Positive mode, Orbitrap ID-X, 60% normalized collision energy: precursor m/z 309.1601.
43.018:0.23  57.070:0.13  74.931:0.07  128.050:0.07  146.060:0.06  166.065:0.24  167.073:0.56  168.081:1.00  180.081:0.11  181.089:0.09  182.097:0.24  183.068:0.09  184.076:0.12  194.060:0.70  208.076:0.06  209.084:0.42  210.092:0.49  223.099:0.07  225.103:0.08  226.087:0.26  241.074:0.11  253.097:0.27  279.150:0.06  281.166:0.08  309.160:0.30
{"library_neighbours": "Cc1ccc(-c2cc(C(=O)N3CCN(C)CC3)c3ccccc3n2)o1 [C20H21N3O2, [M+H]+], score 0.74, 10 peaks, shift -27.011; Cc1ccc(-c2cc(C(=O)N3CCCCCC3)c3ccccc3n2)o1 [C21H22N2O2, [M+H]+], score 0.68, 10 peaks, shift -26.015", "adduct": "[M+H]+", "formula": "C19H20N2O2", "precursor_ion": "C19H21N2O2+", "fragments": "194.060 C13H8NO+, 168.081 C12H10N+, 167.073 C12H9N+", "groups": "amide; benzene ring; pyridine; furan", "smiles": "CCCCNC(=O)c1cc(-c2ccc(C)o2)nc2ccccc12"}
